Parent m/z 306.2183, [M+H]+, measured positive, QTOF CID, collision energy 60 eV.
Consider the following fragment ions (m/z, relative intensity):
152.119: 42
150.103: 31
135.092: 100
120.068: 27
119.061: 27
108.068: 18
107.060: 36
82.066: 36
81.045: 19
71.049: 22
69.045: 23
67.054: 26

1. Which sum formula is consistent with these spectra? C17H27N3O2
2. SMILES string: CC(C)C1OCCCC1C(=O)N1CCC(c2ncc[nH]2)CC1
